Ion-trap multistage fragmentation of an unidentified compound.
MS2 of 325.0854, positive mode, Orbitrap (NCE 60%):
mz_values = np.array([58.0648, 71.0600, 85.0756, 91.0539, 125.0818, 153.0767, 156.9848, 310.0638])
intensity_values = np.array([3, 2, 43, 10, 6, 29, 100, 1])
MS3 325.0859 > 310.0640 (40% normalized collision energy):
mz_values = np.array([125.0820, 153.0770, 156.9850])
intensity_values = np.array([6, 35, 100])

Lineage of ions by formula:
C14H15ClFN4O2+ -(CH3)-> C13H12ClFN4O2+
What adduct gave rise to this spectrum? [M+H]+
Give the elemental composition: C14H14ClFN4O2
SMILES: COc1ncc(NC(=O)c2ccc(F)cc2Cl)c(N(C)C)n1
